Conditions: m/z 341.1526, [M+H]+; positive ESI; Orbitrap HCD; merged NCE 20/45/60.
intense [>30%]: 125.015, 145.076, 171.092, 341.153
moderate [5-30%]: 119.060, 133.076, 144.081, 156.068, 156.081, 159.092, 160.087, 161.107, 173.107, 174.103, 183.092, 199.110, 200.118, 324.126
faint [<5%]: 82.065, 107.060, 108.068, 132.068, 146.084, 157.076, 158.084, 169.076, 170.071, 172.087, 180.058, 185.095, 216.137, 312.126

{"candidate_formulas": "C19H21ClN4 (-0.4 ppm), C9H18F6N6O (+2.0 ppm), C13H25FN2O5S (-4.4 ppm); 31 CHNOPSFCl formulas within 5 ppm", "formula": "C19H21ClN4", "precursor_ion": "C19H22ClN4+", "fragments": "183.092 C12H11N2+, 173.107 C11H13N2+, 171.092 C11H11N2+, 161.107 C10H13N2+, 145.076 C9H9N2+, 144.081 C10H10N+, 133.076 C8H9N2+, 125.015 C7H6Cl+", "rdbe": "11", "smiles": "Clc1cccc(CN=C2Nc3ccccc3NC23CCNCC3)c1", "name": "Liproxstatin-1"}
